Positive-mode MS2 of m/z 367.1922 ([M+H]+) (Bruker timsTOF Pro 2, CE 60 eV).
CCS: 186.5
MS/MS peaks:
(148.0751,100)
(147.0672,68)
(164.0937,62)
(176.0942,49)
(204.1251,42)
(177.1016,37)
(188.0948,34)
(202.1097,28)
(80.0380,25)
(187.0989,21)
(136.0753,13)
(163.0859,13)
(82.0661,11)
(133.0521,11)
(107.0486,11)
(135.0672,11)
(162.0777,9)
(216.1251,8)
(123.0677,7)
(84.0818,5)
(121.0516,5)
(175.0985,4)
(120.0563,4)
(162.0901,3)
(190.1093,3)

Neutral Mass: 366.1838
Precursor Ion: C16H27N6O2S+
Fragments: 204.1251 C10H14N5+; 202.1097 C10H12N5+; 187.0989 C10H11N4+; 176.0942 C8H10N5+; 164.0937 C7H10N5+; 147.0672 C7H7N4+; 133.0521 C6H5N4+; 82.0661 C5H8N+
Formula: C16H26N6O2S
Rdbe: 7
Groups: aniline nitrogen, sulfonamide, pyrrolidine, pyrazole, pyrimidine
Smiles: CCCCS(=O)(=O)N1CCC(CNc2nc(C)nc3c2cnn3C)C1
